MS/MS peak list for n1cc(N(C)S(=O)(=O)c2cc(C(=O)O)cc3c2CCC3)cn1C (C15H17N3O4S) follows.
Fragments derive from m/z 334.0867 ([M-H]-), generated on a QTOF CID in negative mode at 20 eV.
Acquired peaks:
334.087 <100> [C15H16N3O4S-]  181.033 <74> [C9H9O2S-]  174.034 <57> [C5H8N3O2S-]  180.025 <33>  160.053 <11>  290.097 <9> [C14H16N3O2S-]
Ion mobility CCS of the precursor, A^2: 243.5
